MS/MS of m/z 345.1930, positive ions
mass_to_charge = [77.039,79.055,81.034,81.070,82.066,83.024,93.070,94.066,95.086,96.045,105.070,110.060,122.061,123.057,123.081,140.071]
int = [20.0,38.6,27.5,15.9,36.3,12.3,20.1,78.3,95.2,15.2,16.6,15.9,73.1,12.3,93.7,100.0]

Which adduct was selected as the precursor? [M+H]+
Elemental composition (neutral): C18H24N4O3
Annotated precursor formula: C18H25N4O3+
Structure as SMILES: Cc1noc(C2CC(=O)N(C3CN(C(=O)C=C4CCCCC4)C3)C2)n1
Instrument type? Bruker timsTOF Pro 2
Which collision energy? 60 eV
CCS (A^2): 187.4
